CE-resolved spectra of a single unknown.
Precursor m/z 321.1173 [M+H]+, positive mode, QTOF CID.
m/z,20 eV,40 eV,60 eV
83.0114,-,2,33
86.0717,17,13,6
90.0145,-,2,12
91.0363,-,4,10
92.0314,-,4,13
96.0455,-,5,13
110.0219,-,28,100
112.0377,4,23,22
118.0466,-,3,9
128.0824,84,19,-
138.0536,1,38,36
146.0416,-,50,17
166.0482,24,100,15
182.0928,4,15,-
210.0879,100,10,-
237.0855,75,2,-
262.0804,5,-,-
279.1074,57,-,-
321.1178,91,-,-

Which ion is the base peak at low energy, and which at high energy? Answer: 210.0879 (C9H12N3O3+) and 110.0219 (C3H3F3N+), respectively.
1. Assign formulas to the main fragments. 279.1074 C10H14F3N4O2+; 237.0855 C9H12F3N2O2+; 210.0879 C9H12N3O3+; 182.0928 C8H12N3O2+; 166.0482 C6H7F3NO+; 146.0416 C6H6F2NO+; 138.0536 C5H7F3N+; 128.0824 C5H10N3O+
2. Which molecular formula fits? C12H15F3N4O3
3. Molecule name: N-methyl-N-[(5-methyl-1,2,4-oxadiazol-3-yl)methyl]-5-oxo-1-(2,2,2-trifluoroethyl)pyrrolidine-3-carboxamide
4. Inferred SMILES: Cc1nc(CN(C)C(=O)C2CC(=O)N(CC(F)(F)F)C2)no1
